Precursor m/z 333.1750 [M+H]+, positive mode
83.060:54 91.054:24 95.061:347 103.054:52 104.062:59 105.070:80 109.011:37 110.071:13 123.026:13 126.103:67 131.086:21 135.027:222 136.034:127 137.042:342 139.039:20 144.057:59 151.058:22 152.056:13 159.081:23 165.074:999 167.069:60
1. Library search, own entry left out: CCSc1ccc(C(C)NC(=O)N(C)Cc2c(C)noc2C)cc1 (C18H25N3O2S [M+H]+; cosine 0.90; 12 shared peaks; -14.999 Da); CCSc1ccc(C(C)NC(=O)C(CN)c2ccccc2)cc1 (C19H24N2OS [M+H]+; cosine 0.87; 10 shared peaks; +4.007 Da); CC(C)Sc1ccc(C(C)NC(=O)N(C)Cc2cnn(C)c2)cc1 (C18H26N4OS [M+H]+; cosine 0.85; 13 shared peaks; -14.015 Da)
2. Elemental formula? C17H24N4OS
3. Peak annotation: 165.074 C10H13S+; 137.042 C8H9S+; 136.034 C8H8S+; 135.027 C8H7S+; 126.103 C6H12N3+; 105.070 C8H9+; 104.062 C8H8+; 95.061 C5H7N2+
4. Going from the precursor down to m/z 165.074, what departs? C7H12N4O
5. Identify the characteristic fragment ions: 91.054 = benzyl/tropylium
6. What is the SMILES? CCSc1ccc(C(C)NC(=O)N(C)Cc2cnn(C)c2)cc1
7. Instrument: Bruker timsTOF Pro 2
8. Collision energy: 40 eV
9. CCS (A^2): 173.8
